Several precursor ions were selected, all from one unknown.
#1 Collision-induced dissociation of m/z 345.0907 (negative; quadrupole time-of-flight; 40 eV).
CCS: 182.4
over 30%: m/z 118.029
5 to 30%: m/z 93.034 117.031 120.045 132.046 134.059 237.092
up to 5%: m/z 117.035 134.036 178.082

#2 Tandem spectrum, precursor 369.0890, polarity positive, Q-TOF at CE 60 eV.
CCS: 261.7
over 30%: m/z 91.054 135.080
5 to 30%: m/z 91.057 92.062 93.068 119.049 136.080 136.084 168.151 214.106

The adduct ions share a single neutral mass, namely 346.0980 from 345.0907 as [M-H]-; 346.0998 from 369.0890 as [M+Na]+.
Q: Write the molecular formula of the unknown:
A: C17H18N2O4S
Q: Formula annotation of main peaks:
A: from the [M+Na]+ precursor, 135.080 C9H11O+; 119.049 C8H7O+; 92.062 C7H8+; 91.054 C7H7+
Q: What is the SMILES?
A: o1nc(CS(=O)(=O)NCc2ccc(OC)c(C)c2)c2ccccc12
